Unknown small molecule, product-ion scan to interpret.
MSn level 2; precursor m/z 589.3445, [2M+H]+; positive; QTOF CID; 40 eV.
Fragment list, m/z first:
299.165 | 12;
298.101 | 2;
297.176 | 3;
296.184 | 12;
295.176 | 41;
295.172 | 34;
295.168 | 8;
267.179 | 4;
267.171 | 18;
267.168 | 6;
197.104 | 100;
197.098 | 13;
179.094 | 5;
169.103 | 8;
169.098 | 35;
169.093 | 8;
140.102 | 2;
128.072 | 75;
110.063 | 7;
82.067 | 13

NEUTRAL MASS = 294.1692
PRECURSOR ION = C28H45N8O6+
FRAGMENTS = 295.176 C14H23N4O3+; 197.104 C8H13N4O2+; 179.094 C8H11N4O+; 128.072 C6H10NO2+; 82.067 C5H8N+
FORMULA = C14H22N4O3
RDBE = 6
GROUPS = carboxylic acid, amide
SMILES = CC(C)CCC(=O)NC1CC(C(=O)O)CC1n1ccnn1
